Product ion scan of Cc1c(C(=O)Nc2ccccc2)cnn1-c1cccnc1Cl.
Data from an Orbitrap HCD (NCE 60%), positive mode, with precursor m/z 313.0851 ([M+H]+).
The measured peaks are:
large: 220.0272 [C10H7ClN3O+]
medium: 112.0391,131.0602,153.0213,156.0555 [C9H6N3+],184.0505 [C10H6N3O+]
small: 157.0633 [C9H7N3+],165.0213
